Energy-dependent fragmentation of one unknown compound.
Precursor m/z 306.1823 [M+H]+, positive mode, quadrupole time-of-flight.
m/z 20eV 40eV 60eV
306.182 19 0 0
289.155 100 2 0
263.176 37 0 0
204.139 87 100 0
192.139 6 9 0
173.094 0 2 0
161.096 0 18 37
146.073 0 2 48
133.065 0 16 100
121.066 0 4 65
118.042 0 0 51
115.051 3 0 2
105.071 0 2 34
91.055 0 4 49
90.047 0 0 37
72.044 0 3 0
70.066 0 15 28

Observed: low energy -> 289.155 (C16H21N2O3+) base peak; high energy -> 133.065 (C9H9O+) base peak.
Which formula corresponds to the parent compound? C16H23N3O3
Output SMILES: COc1cccc(C2CCN(CCC(=O)NC(N)=O)CC2)c1
